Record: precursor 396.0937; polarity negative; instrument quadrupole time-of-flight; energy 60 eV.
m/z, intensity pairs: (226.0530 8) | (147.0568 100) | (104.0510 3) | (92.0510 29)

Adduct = [M-H]-
Formula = C21H17ClFN3O2
Fragments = 147.0568 C8H7N2O-; 92.0510 C6H6N-
Rdbe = 14
Groups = amide; urea; benzene ring; aryl fluoride; aryl chloride
Smiles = Cc1ccc(NC(=O)Nc2ccccc2)cc1NC(=O)c1ccc(F)cc1Cl
Name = 2-chloro-4-fluoro-N-{2-methyl-5-[(phenylcarbamoyl)amino]phenyl}benzamide
